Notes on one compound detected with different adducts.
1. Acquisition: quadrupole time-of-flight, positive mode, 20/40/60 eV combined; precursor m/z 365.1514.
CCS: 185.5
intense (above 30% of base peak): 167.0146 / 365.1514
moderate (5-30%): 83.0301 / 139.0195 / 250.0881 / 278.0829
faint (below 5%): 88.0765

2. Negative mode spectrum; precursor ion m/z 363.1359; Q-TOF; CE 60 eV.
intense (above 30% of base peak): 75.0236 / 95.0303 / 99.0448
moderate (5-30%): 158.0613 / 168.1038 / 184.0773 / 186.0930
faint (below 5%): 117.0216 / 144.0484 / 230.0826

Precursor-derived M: 364.1441 from 365.1514 as [M+H]+; 364.1432 from 363.1359 as [M-H]-.
{"formula": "C18H21FN2O5", "fragments": "from the [M-H]- precursor, 184.0773 C12H10NO-, 158.0613 C10H8NO-, 99.0448 C5H7O2-, 95.0303 C6H4F-, 75.0236 C6H3-", "smiles": "O=C(O)c1ccc(C(=O)N2CCCC(C(=O)N3CCOCC3)C2)c(F)c1"}
